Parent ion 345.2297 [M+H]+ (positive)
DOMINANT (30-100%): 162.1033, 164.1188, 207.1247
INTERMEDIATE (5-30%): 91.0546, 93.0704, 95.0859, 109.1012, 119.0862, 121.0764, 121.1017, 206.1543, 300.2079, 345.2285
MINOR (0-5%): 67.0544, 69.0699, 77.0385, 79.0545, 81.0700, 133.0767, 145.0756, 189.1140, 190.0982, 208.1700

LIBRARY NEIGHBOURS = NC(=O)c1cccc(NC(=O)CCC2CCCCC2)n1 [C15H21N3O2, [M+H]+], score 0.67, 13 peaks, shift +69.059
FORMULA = C19H28N4O2
PRECURSOR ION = C19H29N4O2+
FRAGMENTS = 207.1247 C10H15N4O+, 164.1188 C9H14N3+, 162.1033 C9H12N3+
RDBE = 8
SMILES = NC(=O)c1cc(N2CCN(C(=O)CCC3CCCCC3)CC2)ccn1
INSTRUMENT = Bruker timsTOF Pro 2
COLLISION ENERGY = 40 eV
CCS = 194.5
